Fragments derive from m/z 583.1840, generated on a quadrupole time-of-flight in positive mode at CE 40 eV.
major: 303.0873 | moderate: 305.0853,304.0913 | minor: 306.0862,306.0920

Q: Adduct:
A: [2M+Na]+
Q: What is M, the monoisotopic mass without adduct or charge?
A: 280.0979
Q: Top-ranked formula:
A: C14H17ClN2O2
Q: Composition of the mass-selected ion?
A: C28H34Cl2N4NaO4+
Q: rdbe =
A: 7
